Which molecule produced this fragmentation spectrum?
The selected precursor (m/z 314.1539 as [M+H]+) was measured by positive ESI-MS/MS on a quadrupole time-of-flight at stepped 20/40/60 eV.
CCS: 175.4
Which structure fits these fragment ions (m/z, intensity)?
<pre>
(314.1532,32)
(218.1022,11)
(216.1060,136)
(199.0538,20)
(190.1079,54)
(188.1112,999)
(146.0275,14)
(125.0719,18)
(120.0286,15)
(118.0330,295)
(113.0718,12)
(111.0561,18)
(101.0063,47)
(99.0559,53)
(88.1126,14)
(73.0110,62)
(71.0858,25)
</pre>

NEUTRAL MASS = 313.1460
FORMULA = C14H23N3O3S
RDBE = 5
GROUPS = amide, thioether
SMILES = O=C(Nc1cc(C)on1)C(C)SCC(=O)NC(C)C(C)C
